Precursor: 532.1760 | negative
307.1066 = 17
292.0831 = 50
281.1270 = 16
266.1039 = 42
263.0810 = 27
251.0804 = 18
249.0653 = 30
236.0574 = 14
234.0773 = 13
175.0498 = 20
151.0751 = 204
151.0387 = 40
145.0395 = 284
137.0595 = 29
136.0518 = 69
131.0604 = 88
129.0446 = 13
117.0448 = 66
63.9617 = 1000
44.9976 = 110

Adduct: [M+HCOO]-
Formula: C24H29N3O6S
Groups: amide, sulfone, methoxy, benzene ring, morpholine, imidazole
Smiles: COc1cc(CS(=O)(=O)c2nc3ccccc3n2CC(=O)N2CC(C)OC(C)C2)cc(OC)c1
Instrument: Orbitrap ID-X
Collision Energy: NCE 60
